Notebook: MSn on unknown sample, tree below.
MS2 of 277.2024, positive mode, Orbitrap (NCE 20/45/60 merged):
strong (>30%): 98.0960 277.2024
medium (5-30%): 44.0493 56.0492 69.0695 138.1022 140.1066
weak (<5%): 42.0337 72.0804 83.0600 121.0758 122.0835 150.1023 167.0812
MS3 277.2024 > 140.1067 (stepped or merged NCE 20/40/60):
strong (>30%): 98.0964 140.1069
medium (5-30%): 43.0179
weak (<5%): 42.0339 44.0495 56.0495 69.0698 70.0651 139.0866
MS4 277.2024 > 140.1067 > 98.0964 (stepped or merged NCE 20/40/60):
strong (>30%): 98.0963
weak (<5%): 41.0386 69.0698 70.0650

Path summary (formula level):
C15H25N4O+ -(C7H11N3)-> C8H14NO+ -(C2H2O)-> C6H12N+
adduct: [M+H]+
formula: C15H24N4O
smiles: CCc1nc(C)cc(NCC2CCN(C(C)=O)CC2)n1
